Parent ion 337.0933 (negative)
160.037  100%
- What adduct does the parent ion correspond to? [M+Cl]-
- Formula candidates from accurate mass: C14H17F3N2O2 (-1.0 ppm), C9H23N2O7P (-1.3 ppm), C9H15FN8O3 (-4.0 ppm), C7H14F4N8O (+4.1 ppm); 21 CHNOPSFCl formulas within 5 ppm
- Give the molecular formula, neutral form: C14H17F3N2O2
- Assign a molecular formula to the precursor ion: C14H17ClF3N2O2-
- Please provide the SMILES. O=C(NCCC(O)C1CC1)Nc1cccc(C(F)(F)F)c1
- MS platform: Orbitrap ID-X
- Which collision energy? 60% (normalized)
